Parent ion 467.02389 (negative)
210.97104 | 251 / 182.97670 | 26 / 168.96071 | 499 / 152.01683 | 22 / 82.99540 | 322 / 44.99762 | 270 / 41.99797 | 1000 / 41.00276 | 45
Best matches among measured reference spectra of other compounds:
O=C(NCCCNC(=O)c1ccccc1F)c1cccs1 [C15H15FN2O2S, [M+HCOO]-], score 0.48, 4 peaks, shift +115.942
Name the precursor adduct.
[M+HCOO]-
Formula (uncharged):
C19H16Cl2N2O3S
Main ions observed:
82.99540 C4H3S-; 41.99797 CNO-; 41.00276 C2HO-
Structure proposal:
O=C(NCCCNC(=O)c1cccs1)c1ccc(-c2ccc(Cl)c(Cl)c2)o1
MS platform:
Orbitrap ID-X
Energy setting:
NCE 60%
